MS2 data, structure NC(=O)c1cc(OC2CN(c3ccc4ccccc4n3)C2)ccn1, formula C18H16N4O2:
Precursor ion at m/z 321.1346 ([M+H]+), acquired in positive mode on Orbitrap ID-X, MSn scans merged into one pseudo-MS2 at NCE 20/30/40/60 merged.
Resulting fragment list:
30-100%:
183.0917	146.0598	128.0493
5-30%:
321.1348	181.0760	168.0681	157.0756	129.0446	75.0228	51.0229
0-5%:
182.0838	119.0490	95.0490	77.0385
